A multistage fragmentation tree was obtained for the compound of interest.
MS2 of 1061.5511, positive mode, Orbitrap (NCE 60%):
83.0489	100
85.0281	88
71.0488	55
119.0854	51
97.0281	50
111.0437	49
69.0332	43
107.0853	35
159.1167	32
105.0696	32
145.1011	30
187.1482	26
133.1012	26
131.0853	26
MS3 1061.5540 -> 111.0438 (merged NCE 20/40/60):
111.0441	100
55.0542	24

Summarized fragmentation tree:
C52H85O22+ -(C46H78O20)-> C6H7O2+
Question: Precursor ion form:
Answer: [M+H]+
Question: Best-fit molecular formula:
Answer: C52H84O22
Question: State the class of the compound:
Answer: Lipids and lipid-like molecules > Prenol lipids > Triterpenoids
Question: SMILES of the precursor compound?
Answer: CC1OC(OC2C(O)COC(OC3C(C)OC(OC4C(OC(=O)C56CCC(C)(C)CC5C5=CCC7C8(C)CC(O)C(O)C(C)(CO)C8C(O)CC7(C)C5(C)CC6)OCC(O)C4O)C(O)C3O)C2O)C(O)C(O)C1O
